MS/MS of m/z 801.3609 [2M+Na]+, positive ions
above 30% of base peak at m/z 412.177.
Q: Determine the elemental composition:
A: C22H23N5O2
Q: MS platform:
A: Bruker timsTOF Pro 2
Q: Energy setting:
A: 40 eV
Q: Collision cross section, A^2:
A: 267.6
